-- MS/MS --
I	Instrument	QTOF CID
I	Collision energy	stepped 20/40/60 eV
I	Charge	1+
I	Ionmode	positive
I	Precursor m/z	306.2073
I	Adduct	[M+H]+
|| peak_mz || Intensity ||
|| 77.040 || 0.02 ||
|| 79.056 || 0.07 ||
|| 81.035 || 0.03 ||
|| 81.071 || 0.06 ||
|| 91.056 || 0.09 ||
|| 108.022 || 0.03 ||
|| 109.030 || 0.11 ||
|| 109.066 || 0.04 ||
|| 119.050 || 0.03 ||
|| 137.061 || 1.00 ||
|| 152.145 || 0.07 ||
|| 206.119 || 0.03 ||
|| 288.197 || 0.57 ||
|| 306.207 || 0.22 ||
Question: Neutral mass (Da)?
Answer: 305.1991
Question: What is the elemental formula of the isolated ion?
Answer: C18H28NO3+
Question: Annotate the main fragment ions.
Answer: 288.197 C18H26NO2+, 152.145 C10H18N+, 137.061 C8H9O2+, 109.066 C7H9O+, 109.030 C6H5O2+, 91.056 C7H7+, 81.071 C6H9+, 79.056 C6H7+
Question: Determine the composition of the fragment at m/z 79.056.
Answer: C6H7+
Question: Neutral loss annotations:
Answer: H2O (water) to 288.197
Question: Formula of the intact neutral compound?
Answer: C18H27NO3
Question: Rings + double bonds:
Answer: 6
Question: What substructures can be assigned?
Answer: amide; alcohol; pyrrolidine; furan
Question: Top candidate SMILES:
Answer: c1cc(C(=O)N2CCCC2C2CCCCC2O)c(CCC)o1
